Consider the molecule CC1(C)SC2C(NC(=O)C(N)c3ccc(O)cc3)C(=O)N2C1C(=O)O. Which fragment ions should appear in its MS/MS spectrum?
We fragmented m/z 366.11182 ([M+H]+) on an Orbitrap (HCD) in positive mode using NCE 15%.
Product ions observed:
over 30%: m/z 114.00109	160.04306	208.04341
5 to 30%: m/z 207.07719	211.07222	349.08606
up to 5%: m/z 70.06528	113.03483	180.04843	190.05049	234.02284
